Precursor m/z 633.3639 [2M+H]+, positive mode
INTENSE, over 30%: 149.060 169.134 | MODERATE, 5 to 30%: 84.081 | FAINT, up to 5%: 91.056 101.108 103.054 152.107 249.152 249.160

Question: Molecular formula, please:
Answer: C18H24N2O3
Question: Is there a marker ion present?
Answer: 84.081 = tetrahydropyridinium (piperidine type)
Question: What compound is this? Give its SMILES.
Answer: CCc1ccc(O)c(C(=O)N2CCC(NC(=O)C3CC3)CC2)c1
Question: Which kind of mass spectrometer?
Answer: Bruker timsTOF Pro 2
Question: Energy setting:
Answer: 60 eV
Question: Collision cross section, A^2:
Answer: 239.2
